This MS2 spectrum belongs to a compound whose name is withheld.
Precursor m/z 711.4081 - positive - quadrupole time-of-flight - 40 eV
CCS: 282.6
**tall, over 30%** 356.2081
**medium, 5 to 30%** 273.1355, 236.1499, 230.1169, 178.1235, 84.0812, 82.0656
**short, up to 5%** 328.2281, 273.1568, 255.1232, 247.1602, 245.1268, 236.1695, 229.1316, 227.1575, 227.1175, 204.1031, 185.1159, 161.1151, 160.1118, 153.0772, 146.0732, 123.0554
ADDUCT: [2M+H]+
FORMULA: C19H25N5O2
SMILES: c1ccc(C2CN(C(=O)c3cn(C4CCNCC4)nn3)CC(C)O2)cc1
